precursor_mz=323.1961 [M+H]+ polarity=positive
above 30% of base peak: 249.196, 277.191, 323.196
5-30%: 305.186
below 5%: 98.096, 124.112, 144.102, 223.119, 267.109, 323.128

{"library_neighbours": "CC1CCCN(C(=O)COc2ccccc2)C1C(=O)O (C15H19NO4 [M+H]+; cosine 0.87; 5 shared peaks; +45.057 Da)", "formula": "C17H26N2O4", "neutral_losses": "H2O (water) to 305.186, CH2O2 (formic acid (or H2O + CO)) to 277.191", "smiles": "CCCC(C(=O)O)N1C(=O)C2CC3CCCCC3N2C(=O)C1C", "name": "Perindoprilat Lactam A", "instrument": "Orbitrap ID-X", "collision_energy": "NCE 20"}
